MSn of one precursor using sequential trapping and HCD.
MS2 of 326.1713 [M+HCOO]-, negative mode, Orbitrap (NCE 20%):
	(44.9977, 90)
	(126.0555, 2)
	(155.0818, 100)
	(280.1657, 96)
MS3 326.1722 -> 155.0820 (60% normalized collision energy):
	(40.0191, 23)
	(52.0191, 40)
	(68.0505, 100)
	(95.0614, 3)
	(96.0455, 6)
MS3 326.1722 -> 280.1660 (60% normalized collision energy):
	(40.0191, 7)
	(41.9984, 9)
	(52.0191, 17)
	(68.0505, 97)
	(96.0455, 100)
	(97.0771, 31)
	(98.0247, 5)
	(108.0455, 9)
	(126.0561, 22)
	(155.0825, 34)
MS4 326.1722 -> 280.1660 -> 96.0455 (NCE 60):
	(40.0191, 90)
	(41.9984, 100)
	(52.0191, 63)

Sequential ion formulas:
C15H24N3O5- -(C8H13NO3)-> C7H11N2O2-
C15H24N3O5- -(CH2O2)-> C14H22N3O3- -(C9H16N2O2)-> C5H6NO-
{"formula": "C14H23N3O3", "smiles": "O=C1COC2(CCN(C(=O)NC3CCCCC3)CC2)N1", "name": "N-cyclohexyl-3-oxo-1-oxa-4,8-diazaspiro[4.5]decane-8-carboxamide"}
